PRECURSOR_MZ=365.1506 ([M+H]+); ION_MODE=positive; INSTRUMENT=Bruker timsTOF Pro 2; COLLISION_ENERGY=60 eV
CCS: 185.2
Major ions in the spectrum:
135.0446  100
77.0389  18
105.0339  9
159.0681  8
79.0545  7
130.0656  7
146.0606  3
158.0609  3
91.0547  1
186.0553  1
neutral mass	364.1423
precursor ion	C21H21N2O4+
fragments	135.0446 C8H7O2+, 105.0339 C7H5O+, 77.0389 C6H5+
diagnostic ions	135.0446 = methylenedioxybenzyl or methoxybenzoyl, 77.0389 = phenyl
formula	C21H20N2O4
rdbe	13
groups	amide; benzene ring; pyridine
smiles	CCN(Cc1ccc2c(c1)OCO2)C(=O)Cn1ccc(=O)c2ccccc21
name	N-[(1,3-dioxaindan-5-yl)methyl]-N-ethyl-2-(4-oxo-1,4-dihydroquinolin-1-yl)acetamide
